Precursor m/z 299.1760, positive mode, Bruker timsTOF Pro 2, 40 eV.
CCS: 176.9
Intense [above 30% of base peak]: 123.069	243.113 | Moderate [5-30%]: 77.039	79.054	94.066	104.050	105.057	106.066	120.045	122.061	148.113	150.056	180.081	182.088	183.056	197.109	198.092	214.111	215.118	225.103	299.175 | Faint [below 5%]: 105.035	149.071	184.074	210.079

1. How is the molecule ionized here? [M+H]+
2. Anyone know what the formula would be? C18H22N2O2
3. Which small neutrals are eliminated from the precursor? C4H8 (butene) to 243.113
4. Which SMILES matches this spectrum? CCCCN(C(=O)c1cc(CC)[nH]c(=O)c1)c1ccccc1
